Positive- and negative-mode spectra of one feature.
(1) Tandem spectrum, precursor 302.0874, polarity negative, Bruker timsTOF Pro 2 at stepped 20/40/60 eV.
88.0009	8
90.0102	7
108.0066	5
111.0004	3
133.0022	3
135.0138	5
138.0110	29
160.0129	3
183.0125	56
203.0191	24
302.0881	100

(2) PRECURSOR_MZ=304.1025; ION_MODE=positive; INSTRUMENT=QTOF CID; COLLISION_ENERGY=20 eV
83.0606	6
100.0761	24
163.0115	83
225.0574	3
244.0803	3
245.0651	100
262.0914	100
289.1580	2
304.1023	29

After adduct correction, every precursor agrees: 303.0947 from 302.0874 as [M-H]-, 303.0952 from 304.1025 as [M+H]+.
{"formula": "C11H12F3N5O2", "fragments": "from the [M-H]- precursor, 203.0191 C6H2F3N4O-; 183.0125 C6HF2N4O-; 133.0022 C4F3N2-", "smiles": "CC(=O)NC(C)(C)c1noc(-c2[nH]ncc2C(F)(F)F)n1"}
